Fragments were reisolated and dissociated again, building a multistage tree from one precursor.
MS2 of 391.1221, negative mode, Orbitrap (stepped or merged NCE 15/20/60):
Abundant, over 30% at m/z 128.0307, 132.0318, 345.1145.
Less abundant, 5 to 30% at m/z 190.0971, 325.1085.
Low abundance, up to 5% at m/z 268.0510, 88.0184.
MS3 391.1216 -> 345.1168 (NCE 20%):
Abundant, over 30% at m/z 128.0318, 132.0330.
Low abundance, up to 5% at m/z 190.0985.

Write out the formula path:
C18H17F2N4O4- -(CH2O2)-> C17H15F2N4O2-
1. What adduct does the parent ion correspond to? [M+HCOO]-
2. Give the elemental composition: C17H16F2N4O2
3. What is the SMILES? CN(C)Cc1noc2ccc(NC(=O)Nc3c(F)cccc3F)cc12
